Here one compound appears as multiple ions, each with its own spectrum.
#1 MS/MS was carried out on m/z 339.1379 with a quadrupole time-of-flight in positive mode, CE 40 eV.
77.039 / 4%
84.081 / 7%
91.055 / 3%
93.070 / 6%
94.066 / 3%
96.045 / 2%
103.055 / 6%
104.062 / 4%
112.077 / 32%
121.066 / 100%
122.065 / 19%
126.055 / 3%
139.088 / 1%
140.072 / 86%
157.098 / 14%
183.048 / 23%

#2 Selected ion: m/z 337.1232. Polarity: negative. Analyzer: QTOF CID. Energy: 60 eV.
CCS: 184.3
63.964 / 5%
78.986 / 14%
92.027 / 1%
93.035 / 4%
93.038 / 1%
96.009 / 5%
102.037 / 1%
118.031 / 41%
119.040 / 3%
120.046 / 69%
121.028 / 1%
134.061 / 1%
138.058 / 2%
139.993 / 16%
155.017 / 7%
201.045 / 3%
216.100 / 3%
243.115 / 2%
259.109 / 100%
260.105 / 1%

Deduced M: 338.1306 from 339.1379 as [M+H]+; 338.1305 from 337.1232 as [M-H]-.
formula	C16H22N2O4S
fragments	from the [M-H]- precursor, 155.017 C7H7O2S-; 139.993 C6H4O2S-; 120.046 C7H6NO-; 78.986 CH3O2S-; 63.964 O2S-
smiles	CC(NC(=O)C1CCN(C)C(=O)C1)c1ccc(S(C)(=O)=O)cc1
